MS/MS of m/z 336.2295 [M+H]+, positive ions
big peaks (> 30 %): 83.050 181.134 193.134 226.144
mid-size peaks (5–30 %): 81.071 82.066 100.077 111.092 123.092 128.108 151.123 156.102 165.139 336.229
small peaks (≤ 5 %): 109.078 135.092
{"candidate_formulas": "C17H34ClNO3 (-1.5 ppm), C18H29N3O3 (+4.0 ppm), C15H33N3O3S (-6.1 ppm), C12H30N7O2P (+7.1 ppm), C15H31ClFN5 (-8.9 ppm); 16 CHNOPSFCl formulas within 10 ppm", "formula": "C18H29N3O3", "precursor_ion": "C18H30N3O3+", "fragments": "226.144 C12H20NO3+, 181.134 C10H17N2O+, 83.050 C5H7O+", "rdbe": "6", "smiles": "Cc1nn(C)c(C)c1C1OCCC1CNC(=O)C1(O)CCCCC1", "instrument": "Bruker timsTOF Pro 2", "collision_energy": "stepped 20/40/60 eV", "ccs": "181.8"}
